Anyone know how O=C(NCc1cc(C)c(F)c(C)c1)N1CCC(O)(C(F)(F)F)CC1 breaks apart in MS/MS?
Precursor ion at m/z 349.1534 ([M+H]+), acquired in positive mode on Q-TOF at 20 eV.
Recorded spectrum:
strong, >30%: 137.0768	196.0587	349.1541
medium, 5-30%: 170.0793	225.0849
